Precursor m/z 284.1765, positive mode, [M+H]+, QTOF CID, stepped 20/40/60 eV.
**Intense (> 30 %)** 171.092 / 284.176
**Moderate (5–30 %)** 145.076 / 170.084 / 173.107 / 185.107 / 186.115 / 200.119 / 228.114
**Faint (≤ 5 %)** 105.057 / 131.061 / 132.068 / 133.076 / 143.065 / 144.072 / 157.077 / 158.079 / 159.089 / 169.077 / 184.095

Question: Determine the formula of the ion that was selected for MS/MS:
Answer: C17H22N3O+
Question: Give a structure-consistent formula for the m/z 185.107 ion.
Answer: C12H13N2+
Question: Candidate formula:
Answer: C17H21N3O
Question: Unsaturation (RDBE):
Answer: 9
Question: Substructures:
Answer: amide; benzene ring; imidazole
Question: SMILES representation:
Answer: Cn1c(C2CC2)nc2cc(CNC(=O)CC3CC3)ccc21
